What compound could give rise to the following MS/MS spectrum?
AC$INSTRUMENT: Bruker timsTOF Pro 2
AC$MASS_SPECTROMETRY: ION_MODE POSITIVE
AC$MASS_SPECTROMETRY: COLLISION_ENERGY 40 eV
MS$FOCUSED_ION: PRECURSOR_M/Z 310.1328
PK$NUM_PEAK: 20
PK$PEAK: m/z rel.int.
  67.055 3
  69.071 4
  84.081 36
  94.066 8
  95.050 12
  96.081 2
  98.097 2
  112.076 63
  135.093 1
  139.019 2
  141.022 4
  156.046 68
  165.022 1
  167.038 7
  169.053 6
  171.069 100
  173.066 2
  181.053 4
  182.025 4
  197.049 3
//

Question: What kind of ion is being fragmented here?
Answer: [M+H]+
Question: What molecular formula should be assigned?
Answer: C15H20ClN3O2
Question: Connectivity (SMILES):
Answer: CN(C)c1c(Cl)cccc1NC(=O)C1CCCCC(=O)N1
